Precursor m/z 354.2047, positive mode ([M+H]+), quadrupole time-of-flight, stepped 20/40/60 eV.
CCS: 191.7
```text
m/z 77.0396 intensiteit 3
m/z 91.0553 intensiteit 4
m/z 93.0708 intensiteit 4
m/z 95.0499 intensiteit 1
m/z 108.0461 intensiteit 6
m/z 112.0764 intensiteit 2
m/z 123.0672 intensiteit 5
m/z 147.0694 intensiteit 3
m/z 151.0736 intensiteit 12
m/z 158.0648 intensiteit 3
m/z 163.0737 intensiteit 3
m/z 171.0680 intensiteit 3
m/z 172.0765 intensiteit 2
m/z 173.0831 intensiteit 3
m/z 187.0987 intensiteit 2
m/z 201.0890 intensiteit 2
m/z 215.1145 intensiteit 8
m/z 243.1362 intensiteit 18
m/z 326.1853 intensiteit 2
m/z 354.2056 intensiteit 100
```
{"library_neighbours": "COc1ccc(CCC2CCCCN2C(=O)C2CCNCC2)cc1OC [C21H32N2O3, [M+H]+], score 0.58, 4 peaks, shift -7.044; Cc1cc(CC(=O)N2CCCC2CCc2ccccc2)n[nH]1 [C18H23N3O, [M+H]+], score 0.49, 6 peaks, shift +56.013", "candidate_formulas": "C20H26F3NO (+2.2 ppm), C18H23N7O (+2.9 ppm), C16H33FNO2PS (+5.8 ppm), C16H33Cl2N3O (-7.5 ppm); 35 CHNOPSFCl formulas within 10 ppm", "formula": "C18H23N7O", "fragments": "243.1362 C12H15N6+, 151.0736 C5H7N6+, 108.0461 C6H6NO+, 93.0708 C7H9+, 91.0553 C7H7+", "groups": "amide; piperidine; pyrrolidine; pyrimidine", "smiles": "Cn1nnc2c(N3C4CCC3CC(NC(=O)C3CC35CC5)C4)ncnc21"}
